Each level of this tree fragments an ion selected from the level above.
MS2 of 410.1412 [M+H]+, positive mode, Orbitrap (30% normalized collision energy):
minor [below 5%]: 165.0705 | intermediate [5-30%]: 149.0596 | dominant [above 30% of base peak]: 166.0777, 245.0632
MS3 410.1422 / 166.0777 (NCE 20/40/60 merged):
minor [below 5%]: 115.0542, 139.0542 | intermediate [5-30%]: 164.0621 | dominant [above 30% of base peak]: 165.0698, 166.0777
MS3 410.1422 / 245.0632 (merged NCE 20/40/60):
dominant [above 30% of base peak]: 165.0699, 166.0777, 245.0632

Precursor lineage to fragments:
C23H24NO4S+, minus C10H14NO4S gives C13H10+
C23H24NO4S+, minus C9H11NO2 gives C14H13O2S+
{"formula": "C23H23NO4S", "smiles": "c1cccc(C(NC(=O)c2cc(C)ccc2OC)c2cccc(S(C)(=O)=O)c2)c1"}
